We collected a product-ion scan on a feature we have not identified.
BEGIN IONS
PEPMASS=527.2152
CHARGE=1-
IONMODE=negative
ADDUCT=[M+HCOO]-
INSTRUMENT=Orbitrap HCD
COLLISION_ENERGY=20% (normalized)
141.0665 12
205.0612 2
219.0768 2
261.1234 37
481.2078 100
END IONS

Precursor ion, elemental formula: C26H31N4O8-. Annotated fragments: 481.2078 C25H29N4O6-; 261.1234 C14H17N2O3-; 141.0665 C6H9N2O2-. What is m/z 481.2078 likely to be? C25H29N4O6-. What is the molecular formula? C25H30N4O6. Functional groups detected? amide; phenol; methoxy; benzene ring; pyrimidine. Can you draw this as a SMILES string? COc1cc2ncn(CC(=O)NC(C(=O)NCCc3ccc(O)cc3)C(C)C)c(=O)c2cc1OC.
